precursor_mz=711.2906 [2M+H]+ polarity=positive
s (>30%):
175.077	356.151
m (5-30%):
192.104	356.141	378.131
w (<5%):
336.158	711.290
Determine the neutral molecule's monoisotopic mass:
355.1420
Molecular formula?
C20H21NO5
What's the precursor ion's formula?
C40H43N2O10+
Fragment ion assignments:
356.151 C20H22NO5+; 192.104 C11H14NO2+; 175.077 C11H11O2+
Which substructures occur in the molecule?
carboxylic acid, amide, methoxy, benzene ring
Q: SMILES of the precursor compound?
COc1cccc(C(NC(=O)c2cccc(C3CCOC3)c2)C(=O)O)c1
Which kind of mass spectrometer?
Bruker timsTOF Pro 2
CE:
20 eV
Collision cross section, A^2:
277.6
